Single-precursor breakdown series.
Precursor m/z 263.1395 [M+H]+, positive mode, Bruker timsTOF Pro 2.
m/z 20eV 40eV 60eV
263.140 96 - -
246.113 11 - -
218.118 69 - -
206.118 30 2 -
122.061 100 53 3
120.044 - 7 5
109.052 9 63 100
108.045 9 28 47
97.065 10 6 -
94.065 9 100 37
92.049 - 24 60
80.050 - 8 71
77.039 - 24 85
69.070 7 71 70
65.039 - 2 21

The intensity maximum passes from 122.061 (C7H8NO+) at low energy to 109.052 (C6H7NO+) at high energy.
{"formula": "C14H18N2O3", "smiles": "NC(=O)COc1ccc(NC(=O)C2CCCC2)cc1"}
